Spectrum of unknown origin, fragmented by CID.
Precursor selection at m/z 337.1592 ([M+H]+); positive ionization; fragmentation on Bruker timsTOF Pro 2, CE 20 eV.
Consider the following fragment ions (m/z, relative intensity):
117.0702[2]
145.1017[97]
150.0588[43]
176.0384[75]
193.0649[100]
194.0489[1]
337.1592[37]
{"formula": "C17H24N2O3S", "groups": "urea, benzene ring, pyrrolidine", "smiles": "C1CC(S(C)(=O)=O)CN1C(=O)NC1CCC(C)c2ccccc21"}
